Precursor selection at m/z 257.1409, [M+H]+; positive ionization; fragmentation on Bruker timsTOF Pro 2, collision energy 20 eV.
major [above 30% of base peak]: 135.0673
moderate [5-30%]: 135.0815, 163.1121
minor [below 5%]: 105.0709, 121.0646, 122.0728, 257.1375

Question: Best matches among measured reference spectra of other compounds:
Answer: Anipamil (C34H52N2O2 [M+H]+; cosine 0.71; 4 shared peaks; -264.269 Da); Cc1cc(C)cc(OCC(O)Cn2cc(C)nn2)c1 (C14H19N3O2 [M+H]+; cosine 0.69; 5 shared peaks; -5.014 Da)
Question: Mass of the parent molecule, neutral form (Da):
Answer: 256.1324
Question: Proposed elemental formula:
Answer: C14H16N4O
Question: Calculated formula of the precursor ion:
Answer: C14H17N4O+
Question: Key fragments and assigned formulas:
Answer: 163.1121 C11H15O+; 135.0815 C9H11O+; 135.0673 C6H7N4+
Question: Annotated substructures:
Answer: nitrile; benzene ring
Question: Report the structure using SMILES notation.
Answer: Cc1ccc(OCCCn2cnc(C#N)n2)cc1C
Question: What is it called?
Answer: 1-[3-(3,4-dimethylphenoxy)propyl]-1H-1,2,4-triazole-3-carbonitrile
